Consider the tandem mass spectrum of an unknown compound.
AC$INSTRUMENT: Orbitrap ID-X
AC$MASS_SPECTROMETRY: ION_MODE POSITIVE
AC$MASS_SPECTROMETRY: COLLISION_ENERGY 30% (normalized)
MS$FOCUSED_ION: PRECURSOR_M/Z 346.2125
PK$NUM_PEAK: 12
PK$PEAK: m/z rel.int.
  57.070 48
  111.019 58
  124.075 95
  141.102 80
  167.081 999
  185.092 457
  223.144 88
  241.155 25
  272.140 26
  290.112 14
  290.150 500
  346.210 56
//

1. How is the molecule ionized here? [M+H]+
2. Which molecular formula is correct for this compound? C19H27N3O3
3. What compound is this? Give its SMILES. COc1cccc(NC(=O)c2cn(CC(C)C)nc2OCC(C)C)c1
